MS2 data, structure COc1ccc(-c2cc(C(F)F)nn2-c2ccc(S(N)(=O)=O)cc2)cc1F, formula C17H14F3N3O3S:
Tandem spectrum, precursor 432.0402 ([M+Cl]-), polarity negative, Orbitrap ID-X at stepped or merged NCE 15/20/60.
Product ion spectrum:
BIG PEAKS, 30-100% at m/z 396.062 [C17H13F3N3O3S-].
MID-SIZE PEAKS, 5-30% at m/z 136.020; 226.035; 266.073; 277.065; 297.071; 302.066; 317.077.
SMALL PEAKS, 0-5% at m/z 44.008; 64.970 [HO2S-]; 249.061; 276.057; 296.063; 312.095; 316.070; 332.101.
